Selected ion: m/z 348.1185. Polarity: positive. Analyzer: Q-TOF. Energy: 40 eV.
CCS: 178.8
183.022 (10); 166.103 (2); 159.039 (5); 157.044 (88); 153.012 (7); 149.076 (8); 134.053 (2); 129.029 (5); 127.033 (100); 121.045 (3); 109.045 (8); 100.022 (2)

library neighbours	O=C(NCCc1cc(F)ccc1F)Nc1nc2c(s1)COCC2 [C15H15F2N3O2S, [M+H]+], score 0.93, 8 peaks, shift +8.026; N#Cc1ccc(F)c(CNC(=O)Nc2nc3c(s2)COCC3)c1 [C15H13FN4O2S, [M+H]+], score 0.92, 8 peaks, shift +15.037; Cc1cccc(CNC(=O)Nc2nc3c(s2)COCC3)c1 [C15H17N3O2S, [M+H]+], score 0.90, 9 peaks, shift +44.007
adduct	[M+H]+
formula	C17H18FN3O2S
precursor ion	C17H19FN3O2S+
fragments	183.022 C7H7N2O2S+; 149.076 C10H10F+; 127.033 C5H7N2S+
smiles	O=C(NCC1(c2cccc(F)c2)CC1)Nc1nc2c(s1)COCC2
